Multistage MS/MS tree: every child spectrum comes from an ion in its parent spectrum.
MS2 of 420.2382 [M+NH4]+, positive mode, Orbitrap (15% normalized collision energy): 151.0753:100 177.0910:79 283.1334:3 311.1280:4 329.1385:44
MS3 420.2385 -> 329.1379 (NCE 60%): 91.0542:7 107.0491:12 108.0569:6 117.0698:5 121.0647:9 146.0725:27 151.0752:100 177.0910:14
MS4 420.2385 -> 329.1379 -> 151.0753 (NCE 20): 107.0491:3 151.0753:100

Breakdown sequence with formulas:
C23H34NO6+ -(C4H13NO)-> C19H21O5+ -(C10H10O3)-> C9H11O2+
Based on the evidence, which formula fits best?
C23H30O6
Inferred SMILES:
c1cc(OC)c(OC)cc1CCC(O)c1cccc(OCC(=O)OC(C)(C)C)c1
